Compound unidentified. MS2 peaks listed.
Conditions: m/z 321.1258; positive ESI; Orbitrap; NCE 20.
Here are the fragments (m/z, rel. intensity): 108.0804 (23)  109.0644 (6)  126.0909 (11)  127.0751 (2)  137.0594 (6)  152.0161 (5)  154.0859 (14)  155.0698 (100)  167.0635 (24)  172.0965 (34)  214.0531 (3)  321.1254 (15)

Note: [M+H]+ assumed; M = 321.1258 - 1.0073 = 320.1185 Da.
There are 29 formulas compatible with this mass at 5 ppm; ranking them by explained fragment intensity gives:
C16H20N2O3S -2.9 ppm, 100%
C14H19F3N2OS +4.7 ppm, 89%
C16H17FN2O4 +4.0 ppm, 87%
C13H18F2N2O5 +0.5 ppm, 86%
C14H22F2N2S2 -2.3 ppm, 81%
m/z 154.0859 unexplained by C14H19F3N2OS; explained by C16H20N2O3S as C8H12NO2+.
The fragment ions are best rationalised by C16H20N2O3S (delta -2.9 ppm, RDBE 8).
Sub-formulas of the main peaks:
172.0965 C8H14NO3+, loss of C8H7NS
167.0635 C8H11N2S+, loss of C8H10O3
155.0698 C8H11O3+, loss of C8H10N2S
154.0859 C8H12NO2+, loss of C8H9NOS
108.0804 C7H10N+, loss of C9H11NO3S
Verdict: Cc1cccc(NC(=S)NC(=O)CC2CC(C)(C)OC2=O)c1 (formula C16H20N2O3S).
